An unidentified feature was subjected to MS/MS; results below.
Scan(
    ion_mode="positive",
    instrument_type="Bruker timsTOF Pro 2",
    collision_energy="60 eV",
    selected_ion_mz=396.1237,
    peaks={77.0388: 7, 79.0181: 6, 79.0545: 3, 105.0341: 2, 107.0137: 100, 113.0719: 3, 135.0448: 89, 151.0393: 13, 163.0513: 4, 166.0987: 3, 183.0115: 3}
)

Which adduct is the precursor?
[M+H]+
What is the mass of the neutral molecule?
395.1151
Parent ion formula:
C17H22N3O6S+
Any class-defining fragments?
77.0388 = phenyl
Give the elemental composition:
C17H21N3O6S
DBE:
9
Give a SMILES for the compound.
CC(C)c1nnc(C2CN(S(=O)(=O)c3ccc4c(c3)OCCO4)CCO2)o1
